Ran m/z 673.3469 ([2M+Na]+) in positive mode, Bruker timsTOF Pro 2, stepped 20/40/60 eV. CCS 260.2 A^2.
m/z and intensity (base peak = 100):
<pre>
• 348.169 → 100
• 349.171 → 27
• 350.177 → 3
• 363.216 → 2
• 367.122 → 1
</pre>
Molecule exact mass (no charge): 325.1790
Chemical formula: C19H23N3O2
